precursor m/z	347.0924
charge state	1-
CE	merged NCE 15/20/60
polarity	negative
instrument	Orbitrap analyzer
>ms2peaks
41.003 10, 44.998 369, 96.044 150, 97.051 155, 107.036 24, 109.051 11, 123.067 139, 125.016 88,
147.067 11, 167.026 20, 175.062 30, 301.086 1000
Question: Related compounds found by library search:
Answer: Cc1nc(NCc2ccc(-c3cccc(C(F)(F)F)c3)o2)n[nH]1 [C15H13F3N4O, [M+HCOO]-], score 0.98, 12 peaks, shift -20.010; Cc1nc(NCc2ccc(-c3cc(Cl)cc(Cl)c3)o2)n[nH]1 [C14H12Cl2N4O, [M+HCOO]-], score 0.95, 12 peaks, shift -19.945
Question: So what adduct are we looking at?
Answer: [M+HCOO]-
Question: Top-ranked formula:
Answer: C15H15ClN4O
Question: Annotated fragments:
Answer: 125.016 C7H6Cl-, 97.051 C3H5N4-, 96.044 C3H4N4-
Question: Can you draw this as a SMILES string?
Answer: Cc1nc(NCc2ccc(-c3cccc(Cl)c3C)o2)n[nH]1
